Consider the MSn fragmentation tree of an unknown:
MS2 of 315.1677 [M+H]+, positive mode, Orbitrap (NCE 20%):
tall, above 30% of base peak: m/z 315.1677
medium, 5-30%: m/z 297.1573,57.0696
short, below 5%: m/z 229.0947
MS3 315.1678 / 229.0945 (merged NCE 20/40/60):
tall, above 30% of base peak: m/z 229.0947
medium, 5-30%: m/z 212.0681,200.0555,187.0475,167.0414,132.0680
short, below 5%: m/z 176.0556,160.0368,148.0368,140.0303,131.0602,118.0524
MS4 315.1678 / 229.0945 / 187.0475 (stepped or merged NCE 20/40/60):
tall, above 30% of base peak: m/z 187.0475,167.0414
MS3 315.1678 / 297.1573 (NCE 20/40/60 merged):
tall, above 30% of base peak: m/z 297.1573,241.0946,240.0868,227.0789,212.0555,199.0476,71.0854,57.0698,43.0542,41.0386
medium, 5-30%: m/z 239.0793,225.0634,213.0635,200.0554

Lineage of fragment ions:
C16H22F3N2O+, minus C5H10O gives C11H12F3N2+, minus C3H6 gives C8H6F3N2+
C16H22F3N2O+, minus H2O gives C16H20F3N2+
{"formula": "C16H21F3N2O", "smiles": "CC(C)(C)C(=O)Nc1cc(C(F)(F)F)ccc1N1CCCC1"}
